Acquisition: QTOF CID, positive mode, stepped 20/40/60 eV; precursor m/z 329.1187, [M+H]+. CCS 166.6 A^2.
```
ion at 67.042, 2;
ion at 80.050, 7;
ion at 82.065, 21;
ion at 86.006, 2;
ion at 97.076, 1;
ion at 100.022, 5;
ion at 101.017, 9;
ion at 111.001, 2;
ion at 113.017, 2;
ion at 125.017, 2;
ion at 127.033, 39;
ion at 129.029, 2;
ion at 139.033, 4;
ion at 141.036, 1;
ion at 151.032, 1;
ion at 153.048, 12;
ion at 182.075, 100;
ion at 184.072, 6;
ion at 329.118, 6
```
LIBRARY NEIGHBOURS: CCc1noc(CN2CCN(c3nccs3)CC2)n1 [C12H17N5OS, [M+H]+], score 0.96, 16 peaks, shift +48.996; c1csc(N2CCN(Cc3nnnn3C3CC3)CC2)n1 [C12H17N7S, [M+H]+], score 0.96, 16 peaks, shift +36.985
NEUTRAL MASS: 328.1106
CANDIDATE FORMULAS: C15H16N6OS (+2.4 ppm), C12H14F6N4 (-2.6 ppm), C13H18FN4O3P (+4.2 ppm), C10H22FN4O3PS (-6.1 ppm); 66 CHNOPSFCl formulas within 10 ppm
FORMULA: C15H16N6OS
SMILES: c1ccc(-c2noc(CN3CCN(c4nccs4)CC3)n2)nc1
